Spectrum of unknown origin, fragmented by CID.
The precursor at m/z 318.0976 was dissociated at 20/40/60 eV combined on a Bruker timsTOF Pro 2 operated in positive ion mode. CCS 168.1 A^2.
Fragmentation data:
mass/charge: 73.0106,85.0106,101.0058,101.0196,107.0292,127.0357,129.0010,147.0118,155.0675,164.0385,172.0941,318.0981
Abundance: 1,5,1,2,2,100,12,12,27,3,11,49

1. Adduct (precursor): [M+H]+
2. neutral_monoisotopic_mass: 317.0897
3. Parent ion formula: C14H18F2NO3S+
4. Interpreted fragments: 172.0941 C9H12F2N+; 155.0675 C9H9F2+; 147.0118 C5H7O3S+; 129.0010 C5H5O2S+; 127.0357 C7H5F2+; 85.0106 C4H5S+
5. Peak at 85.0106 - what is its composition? C4H5S+
6. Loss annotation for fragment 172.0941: C5H6O3S
7. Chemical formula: C14H17F2NO3S
8. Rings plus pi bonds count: 6
9. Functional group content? amide, benzene ring, aryl fluoride
10. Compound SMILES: CC(CNC(=O)C1CCS(=O)(=O)C1)c1ccc(F)cc1F
